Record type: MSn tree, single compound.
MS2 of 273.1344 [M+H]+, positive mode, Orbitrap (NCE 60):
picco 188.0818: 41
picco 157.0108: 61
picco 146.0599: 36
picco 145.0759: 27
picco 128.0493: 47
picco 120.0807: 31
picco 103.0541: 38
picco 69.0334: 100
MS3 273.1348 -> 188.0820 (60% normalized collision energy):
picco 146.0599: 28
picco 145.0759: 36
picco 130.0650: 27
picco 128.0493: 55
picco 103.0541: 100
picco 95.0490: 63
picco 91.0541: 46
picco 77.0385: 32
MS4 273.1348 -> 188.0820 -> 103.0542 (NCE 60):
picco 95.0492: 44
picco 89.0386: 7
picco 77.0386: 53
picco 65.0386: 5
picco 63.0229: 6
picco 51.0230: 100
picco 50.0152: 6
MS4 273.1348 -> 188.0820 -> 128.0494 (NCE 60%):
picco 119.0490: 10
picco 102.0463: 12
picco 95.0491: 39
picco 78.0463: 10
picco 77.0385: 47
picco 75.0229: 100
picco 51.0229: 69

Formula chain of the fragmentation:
C14H17N4O2+ -(C4H7NO)-> C10H10N3O+ -(C2H3N3O)-> C8H7+
C14H17N4O2+ -(C4H7NO)-> C10H10N3O+ -(CH4N2O)-> C9H6N+
1. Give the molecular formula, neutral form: C14H16N4O2
2. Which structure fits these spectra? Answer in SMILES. O=C(NC(Cc1ccccc1)c1n[nH]c(=O)[nH]1)C1CC1
